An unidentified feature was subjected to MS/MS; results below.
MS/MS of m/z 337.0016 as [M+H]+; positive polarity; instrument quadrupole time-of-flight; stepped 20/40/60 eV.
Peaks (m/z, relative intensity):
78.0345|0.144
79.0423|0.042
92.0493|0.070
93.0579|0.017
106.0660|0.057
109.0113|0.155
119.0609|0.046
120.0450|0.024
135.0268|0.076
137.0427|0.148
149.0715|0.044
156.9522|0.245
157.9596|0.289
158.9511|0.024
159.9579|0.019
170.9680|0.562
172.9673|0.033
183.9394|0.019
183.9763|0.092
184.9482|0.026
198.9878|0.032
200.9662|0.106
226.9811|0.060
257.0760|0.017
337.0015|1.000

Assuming [M+H]+, subtracting the adduct gives 337.0016 - 1.0073 = 335.9943 Da for the neutral.
Elemental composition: C14H13BrN2OS, +3.4 ppm, RDBE 9.
Taking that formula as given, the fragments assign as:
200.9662 C6H6BrN2O+, loss of C8H8S
157.9596 C5H5BrN+, loss of C9H9NOS
156.9522 C5H4BrN+, loss of C9H10NOS
137.0427 C8H9S+, loss of C6H5BrN2O
135.0268 C8H7S+, loss of C6H7BrN2O
109.0113 C6H5S+, loss of C8H9BrN2O
78.0345 C5H4N+, loss of C9H10BrNOS
Interpreted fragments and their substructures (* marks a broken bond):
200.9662 *NC(=O)c1ccncc1Br
157.9596 *c1ccncc1Br
156.9522 *c1ccncc1Br
137.0427 *CCSc1ccccc1
Hit: 3-bromo-N-[2-(phenylsulfanyl)ethyl]pyridine-4-carboxamide, C14H13BrN2OS, O=C(NCCSc1ccccc1)c1ccncc1Br
